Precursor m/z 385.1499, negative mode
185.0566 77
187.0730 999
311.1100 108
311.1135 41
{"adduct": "[M+HCOO]-", "formula": "C16H19F3N4O", "fragments": "311.1135 C14H14F3N4O-; 187.0730 C10H10F3-; 185.0566 C10H8F3-", "groups": "amide; benzene ring; trifluoromethyl", "smiles": "CCn1cnnc1CNC(=O)C(C)(C)c1cccc(C(F)(F)F)c1", "name": "N-[(4-ethyl-4H-1,2,4-triazol-3-yl)methyl]-2-methyl-2-[3-(trifluoromethyl)phenyl]propanamide", "instrument": "Bruker timsTOF Pro 2", "collision_energy": "40 eV", "ccs": "183.3"}
